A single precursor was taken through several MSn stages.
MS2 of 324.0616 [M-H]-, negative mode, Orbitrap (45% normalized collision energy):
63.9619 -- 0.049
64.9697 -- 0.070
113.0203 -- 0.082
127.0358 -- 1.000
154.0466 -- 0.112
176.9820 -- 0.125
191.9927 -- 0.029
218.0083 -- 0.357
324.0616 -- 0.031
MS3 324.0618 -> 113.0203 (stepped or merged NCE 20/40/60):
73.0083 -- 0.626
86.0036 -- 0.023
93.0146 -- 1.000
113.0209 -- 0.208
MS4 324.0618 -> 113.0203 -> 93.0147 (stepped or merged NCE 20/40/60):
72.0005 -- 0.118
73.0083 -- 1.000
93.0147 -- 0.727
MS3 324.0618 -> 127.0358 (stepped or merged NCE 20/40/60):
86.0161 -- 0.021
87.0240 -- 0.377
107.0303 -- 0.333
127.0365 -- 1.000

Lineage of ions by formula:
C14H12F2N3O2S- -(C8H9N3O2S)-> C6H3F2- -(FH)-> C6H2F-
- Deduce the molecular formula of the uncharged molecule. C14H13F2N3O2S
- Output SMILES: O=S(=O)(NC1CN(c2ccccn2)C1)c1cc(F)cc(F)c1
